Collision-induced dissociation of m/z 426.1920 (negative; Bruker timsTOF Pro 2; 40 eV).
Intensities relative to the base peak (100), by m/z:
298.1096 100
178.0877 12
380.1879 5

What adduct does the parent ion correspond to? [M+HCOO]-. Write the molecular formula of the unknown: C23H27NO4. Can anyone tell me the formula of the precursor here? C24H28NO6-. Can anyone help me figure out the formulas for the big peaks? 380.1879 C23H26NO4-, 298.1096 C17H16NO4-, 178.0877 C10H12NO2-. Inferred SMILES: O=C(c1ccc(OC2CCCCC2)cc1)N1CCOC(c2cccc(O)c2)C1.
